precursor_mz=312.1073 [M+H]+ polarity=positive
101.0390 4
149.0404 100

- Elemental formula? C15H18FNO3S
- Predicted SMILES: CC1(C)CN(Cc2cc3cc(F)ccc3o2)CCS1(=O)=O
- Instrument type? Bruker timsTOF Pro 2
- Energy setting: 40 eV
- Collision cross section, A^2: 172.6
